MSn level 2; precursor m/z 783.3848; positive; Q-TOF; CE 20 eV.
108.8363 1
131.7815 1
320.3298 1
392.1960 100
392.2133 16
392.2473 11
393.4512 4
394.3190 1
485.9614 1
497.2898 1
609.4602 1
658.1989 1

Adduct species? [2M+H]+
Candidate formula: C23H25N3O3
Fragmentation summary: 392.1960 C23H26N3O3+
